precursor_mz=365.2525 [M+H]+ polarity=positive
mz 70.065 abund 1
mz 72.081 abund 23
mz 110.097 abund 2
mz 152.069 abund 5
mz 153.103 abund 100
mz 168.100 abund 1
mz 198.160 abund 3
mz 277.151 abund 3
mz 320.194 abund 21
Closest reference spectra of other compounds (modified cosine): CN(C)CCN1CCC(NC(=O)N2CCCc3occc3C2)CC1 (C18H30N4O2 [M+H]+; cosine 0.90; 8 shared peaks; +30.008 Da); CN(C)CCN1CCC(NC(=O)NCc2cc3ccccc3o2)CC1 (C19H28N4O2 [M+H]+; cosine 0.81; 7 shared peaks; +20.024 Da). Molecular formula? C17H31F3N4O. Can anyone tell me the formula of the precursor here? C17H32F3N4O+. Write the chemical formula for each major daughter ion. 320.194 C15H25F3N3O+; 198.160 C10H20N3O+; 153.103 C8H13N2O+; 152.069 C6H9F3N+; 72.081 C4H10N+. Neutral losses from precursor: C2H7N (dimethylamine or ethylamine) to 320.194. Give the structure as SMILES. CN(C)CCN1CCC(NC(=O)N2CCC(C(F)(F)F)C2(C)C)CC1. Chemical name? N-{1-[2-(dimethylamino)ethyl]piperidin-4-yl}-2,2-dimethyl-3-(trifluoromethyl)pyrrolidine-1-carboxamide. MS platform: Bruker timsTOF Pro 2. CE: 40 eV. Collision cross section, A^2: 182.6.
